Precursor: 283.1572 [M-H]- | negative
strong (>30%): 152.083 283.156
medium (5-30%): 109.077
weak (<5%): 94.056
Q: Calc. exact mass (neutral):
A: 284.1637
Q: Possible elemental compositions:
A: C13H21FN4O2 (-1.3 ppm), C16H20N4O (+2.7 ppm), C15H25ClN2O (-3.7 ppm), C15H24O5 (+7.4 ppm), C13H24N4OS (-9.2 ppm); 16 CHNOPSFCl formulas within 10 ppm
Q: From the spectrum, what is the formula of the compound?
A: C16H20N4O
Q: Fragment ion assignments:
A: 152.083 C7H10N3O-, 109.077 C6H9N2-
Q: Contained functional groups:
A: amide; primary amine; benzene ring; imidazole
Q: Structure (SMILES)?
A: CC(C)c1nc(C(=O)NC2Cc3ccccc3C2N)c[nH]1
Q: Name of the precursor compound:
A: N-[(1R,2R)-1-amino-2,3-dihydro-1H-inden-2-yl]-2-(propan-2-yl)-1H-imidazole-4-carboxamide
Q: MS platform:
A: Bruker timsTOF Pro 2
Q: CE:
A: stepped 20/40/60 eV
Q: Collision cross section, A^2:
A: 176.5
